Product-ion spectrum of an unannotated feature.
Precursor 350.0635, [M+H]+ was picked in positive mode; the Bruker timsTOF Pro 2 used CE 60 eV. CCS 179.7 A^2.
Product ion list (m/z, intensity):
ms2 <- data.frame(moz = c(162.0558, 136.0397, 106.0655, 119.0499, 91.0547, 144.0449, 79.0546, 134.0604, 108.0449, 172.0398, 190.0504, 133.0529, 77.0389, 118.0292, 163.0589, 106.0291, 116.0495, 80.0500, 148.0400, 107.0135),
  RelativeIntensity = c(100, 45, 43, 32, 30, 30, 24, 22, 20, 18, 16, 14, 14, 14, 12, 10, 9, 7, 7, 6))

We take [M+H]+, so the intact neutral weighs 350.0635 - 1.0073 = 349.0562 Da.
formula_candidates=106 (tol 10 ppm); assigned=C15H15N3O3S2; error=+2.1 ppm; rdbe=10
My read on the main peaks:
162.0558 C9H8NO2+, loss of C6H8N2OS2
136.0397 C7H6NO2+, loss of C8H10N2OS2
119.0499 C8H7O+, loss of C7H9N3O2S2
106.0655 C7H8N+, loss of C8H8N2O3S2
91.0547 C7H7+, loss of C8H9N3O3S2
Bond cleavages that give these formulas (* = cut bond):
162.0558 *c1cccc2c1OC(C)C(=O)N2
The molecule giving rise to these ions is CSc1sc(NC(=O)c2cccc3c2OC(C)C(=O)N3)nc1C (C15H15N3O3S2).
